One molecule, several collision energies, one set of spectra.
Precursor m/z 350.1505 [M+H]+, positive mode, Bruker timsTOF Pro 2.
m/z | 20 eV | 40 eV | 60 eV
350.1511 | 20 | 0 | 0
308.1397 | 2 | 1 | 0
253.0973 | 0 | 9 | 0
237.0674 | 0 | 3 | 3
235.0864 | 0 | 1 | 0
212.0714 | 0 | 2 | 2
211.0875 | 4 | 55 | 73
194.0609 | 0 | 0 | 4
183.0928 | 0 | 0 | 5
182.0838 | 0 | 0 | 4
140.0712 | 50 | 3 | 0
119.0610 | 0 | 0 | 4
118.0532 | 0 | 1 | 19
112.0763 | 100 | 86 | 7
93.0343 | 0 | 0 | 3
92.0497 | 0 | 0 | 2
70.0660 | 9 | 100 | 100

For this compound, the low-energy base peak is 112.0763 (C6H10NO+) and the high-energy base peak is 70.0660 (C4H8N+).
Question: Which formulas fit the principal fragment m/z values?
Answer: 211.0875 C13H11N2O+, 140.0712 C7H10NO2+, 112.0763 C6H10NO+, 70.0660 C4H8N+
Question: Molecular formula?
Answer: C20H19N3O3
Question: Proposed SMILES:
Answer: CC(=O)N1CCCC1C(=O)Nc1ccc(-c2nc3ccccc3o2)cc1
Question: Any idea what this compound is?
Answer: (2S)-1-acetyl-N-[4-(1,3-benzoxazol-2-yl)phenyl]pyrrolidine-2-carboxamide
